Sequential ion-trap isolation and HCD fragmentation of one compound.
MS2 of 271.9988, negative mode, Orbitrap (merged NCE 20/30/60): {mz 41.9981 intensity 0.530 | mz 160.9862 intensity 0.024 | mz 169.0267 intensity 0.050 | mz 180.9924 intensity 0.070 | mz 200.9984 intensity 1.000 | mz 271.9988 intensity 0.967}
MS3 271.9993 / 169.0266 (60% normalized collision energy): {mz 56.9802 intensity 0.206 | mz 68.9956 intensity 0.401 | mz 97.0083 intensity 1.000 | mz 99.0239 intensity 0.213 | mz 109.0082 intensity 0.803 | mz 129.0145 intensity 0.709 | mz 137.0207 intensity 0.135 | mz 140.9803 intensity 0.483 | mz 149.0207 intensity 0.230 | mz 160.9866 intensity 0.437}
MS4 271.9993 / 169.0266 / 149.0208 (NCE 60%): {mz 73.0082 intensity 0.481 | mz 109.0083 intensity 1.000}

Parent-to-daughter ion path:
C11H5F3NO2S-, minus C2HNO2S gives C9H4F3-, minus FH gives C9H3F2-
Q: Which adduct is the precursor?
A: [M-H]-
Q: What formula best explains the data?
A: C11H6F3NO2S
Q: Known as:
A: TCS-PIM-1-4a
Q: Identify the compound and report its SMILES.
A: O=C1NC(=O)C(=Cc2cccc(C(F)(F)F)c2)S1
